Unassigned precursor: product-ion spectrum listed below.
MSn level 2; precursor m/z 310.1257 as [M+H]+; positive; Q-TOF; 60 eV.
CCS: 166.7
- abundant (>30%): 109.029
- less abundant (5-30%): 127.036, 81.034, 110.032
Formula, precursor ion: C16H18F2NO3+
Fragment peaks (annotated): 127.036 C7H5F2+, 109.029 C6H5O2+
Note: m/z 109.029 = C6H5O2+
Molecular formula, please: C16H17F2NO3
Double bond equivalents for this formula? 8
Give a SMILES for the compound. Cc1ccoc1C(=O)NCC(CO)Cc1ccc(F)c(F)c1
